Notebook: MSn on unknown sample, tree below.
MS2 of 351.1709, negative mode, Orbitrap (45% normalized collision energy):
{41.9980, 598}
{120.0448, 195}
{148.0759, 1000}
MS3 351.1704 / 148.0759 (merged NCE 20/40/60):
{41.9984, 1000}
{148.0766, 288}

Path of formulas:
C21H23N2O3-, minus C12H13NO2 gives C9H10NO-
{"adduct": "[M-H]-", "formula": "C21H24N2O3", "smiles": "COc1ccc(N2CC(CNC(=O)c3ccc(C)c(C)c3)CC2=O)cc1"}
